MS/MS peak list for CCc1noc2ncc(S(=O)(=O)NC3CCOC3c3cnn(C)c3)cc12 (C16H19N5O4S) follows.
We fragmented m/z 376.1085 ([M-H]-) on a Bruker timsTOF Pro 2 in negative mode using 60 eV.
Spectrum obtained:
118.018 (I=100)
119.025 (I=4) C6H3N2O-
120.046 (I=4) C7H6NO-
134.013 (I=4)
145.041 (I=41) C8H5N2O-
147.056 (I=4) C8H7N2O-
